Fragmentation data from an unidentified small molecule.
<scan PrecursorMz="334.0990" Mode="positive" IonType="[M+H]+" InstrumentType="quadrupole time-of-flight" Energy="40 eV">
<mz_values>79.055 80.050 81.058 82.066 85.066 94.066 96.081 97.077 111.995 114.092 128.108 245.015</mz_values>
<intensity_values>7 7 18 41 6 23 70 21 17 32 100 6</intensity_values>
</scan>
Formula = C13H20ClN3O3S
Smiles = COC1CC(CN(C)S(=O)(=O)c2cncc(Cl)c2)N(C)C1
Name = 5-chloro-N-{[(2S,4S)-4-methoxy-1-methylpyrrolidin-2-yl]methyl}-N-methylpyridine-3-sulfonamide
